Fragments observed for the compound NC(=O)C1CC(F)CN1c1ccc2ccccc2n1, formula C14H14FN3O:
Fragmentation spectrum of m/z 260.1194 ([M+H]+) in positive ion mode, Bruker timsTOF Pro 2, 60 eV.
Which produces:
      mass    rel_int assignment
   75.0235          4
   77.0392          8
  101.0390         25
  102.0375          4
  128.0499        100     C9H6N+
  167.0733         11    C12H9N+
  168.0805          8   C12H10N+
  195.0920         16  C13H11N2+
